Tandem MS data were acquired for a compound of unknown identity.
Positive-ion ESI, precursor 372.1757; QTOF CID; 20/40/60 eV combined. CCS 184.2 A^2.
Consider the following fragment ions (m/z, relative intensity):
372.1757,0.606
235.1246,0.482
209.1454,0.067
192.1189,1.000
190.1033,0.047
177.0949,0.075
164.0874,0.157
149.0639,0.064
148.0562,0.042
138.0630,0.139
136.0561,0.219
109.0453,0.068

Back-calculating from [M+H]+, 372.1757 - 1.0073 yields a neutral mass of 371.1684 Da.
Formula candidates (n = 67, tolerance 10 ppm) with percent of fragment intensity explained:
C15H20F3N7O +0.8 ppm, 100%
C17H26FN3O3S +1.4 ppm, 100%
C18H19F2N7 +3.8 ppm, 100%
Product-ion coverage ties C17H26FN3O3S with C18H19F2N7; formula assigned as C17H26FN3O3S (+1.4 ppm, RDBE 6).
Interpretation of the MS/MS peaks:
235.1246 C13H16FN2O+, loss of C4H11NO2S
209.1454 C12H18FN2+, loss of C5H9NO3S
192.1189 C12H15FN+, loss of C5H12N2O3S
190.1033 C12H13FN+, loss of C5H14N2O3S
164.0874 C10H11FN+, loss of C7H16N2O3S
136.0561 C8H7FN+, loss of C9H20N2O3S
109.0453 C7H6F+, loss of C10H21N3O3S; fluorobenzyl
Bond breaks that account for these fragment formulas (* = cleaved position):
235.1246 *C(=O)NC1CCCN(c2ccc(F)cc2C)C1
209.1454 *NC1CCCN(c2ccc(F)cc2C)C1
192.1189 *C1CCCN(c2ccc(F)cc2C)C1
190.1033 *C1CCCN(c2ccc(F)cc2C)C1
Identified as 3-[2-(ethanesulfonyl)ethyl]-1-[1-(4-fluoro-2-methylphenyl)piperidin-3-yl]urea (C17H26FN3O3S); SMILES: CCS(=O)(=O)CCNC(=O)NC1CCCN(c2ccc(F)cc2C)C1
